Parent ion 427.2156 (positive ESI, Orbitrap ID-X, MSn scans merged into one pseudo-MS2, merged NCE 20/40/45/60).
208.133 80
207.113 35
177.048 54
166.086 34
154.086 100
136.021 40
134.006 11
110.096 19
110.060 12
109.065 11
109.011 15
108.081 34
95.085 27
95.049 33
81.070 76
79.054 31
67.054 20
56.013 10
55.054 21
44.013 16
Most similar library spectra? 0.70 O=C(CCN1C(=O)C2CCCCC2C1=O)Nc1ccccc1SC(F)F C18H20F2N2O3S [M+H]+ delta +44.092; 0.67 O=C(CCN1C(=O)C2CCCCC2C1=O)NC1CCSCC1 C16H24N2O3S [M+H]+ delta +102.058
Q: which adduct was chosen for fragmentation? [M+H]+
Which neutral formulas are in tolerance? C15H34N6O4S2 (+0.1 ppm), C15H31F5N4O2S (-1.1 ppm), C23H30N4O2S (-1.5 ppm), C20H32Cl2N6 (+4.2 ppm), C19H26N10S (+4.8 ppm); 60 CHNOPSFCl formulas within 5 ppm
What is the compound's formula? C23H30N4O2S
Structure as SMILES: O=C1C2CCCCC2C(=O)N1CCCCN1CCN(c2nsc3ccccc23)CC1
So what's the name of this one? Perospirone
